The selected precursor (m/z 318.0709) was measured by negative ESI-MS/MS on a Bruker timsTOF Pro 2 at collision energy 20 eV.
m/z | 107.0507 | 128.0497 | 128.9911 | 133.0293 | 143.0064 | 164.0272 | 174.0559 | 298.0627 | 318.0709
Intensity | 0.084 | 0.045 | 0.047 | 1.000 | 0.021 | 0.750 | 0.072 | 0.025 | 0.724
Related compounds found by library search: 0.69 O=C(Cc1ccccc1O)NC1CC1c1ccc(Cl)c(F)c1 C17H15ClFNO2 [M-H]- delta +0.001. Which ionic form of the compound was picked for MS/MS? [M-H]-. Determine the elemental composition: C17H15ClFNO2. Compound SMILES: N(C(=O)Cc1ccccc1O)C1CC1c1c(F)cccc1Cl.
